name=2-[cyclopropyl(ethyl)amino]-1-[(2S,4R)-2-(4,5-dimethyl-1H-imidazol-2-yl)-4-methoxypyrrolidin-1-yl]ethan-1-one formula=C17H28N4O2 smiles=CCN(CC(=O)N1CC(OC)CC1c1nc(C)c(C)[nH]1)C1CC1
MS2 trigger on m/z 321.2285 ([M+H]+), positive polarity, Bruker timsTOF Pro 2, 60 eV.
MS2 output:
**s over 30%** 98.0970 [C6H12N+]; 147.0922 [C9H11N2+]
**m 5 to 30%** 70.0655 [C4H8N+]; 80.0502 [C5H6N+]; 97.0763 [C5H9N2+]; 109.0765 [C6H9N2+]; 131.0612 [C8H7N2+]; 132.0690 [C8H8N2+]; 134.0840 [C8H10N2+]; 135.0928 [C8H11N2+]; 146.0847 [C9H10N2+]
**w up to 5%** 121.0772 [C7H9N2+]; 123.0922 [C7H11N2+]; 137.0708 [C7H9N2O+]; 145.0763 [C9H9N2+]; 190.0984 [C10H12N3O+]
Collision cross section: 176.4
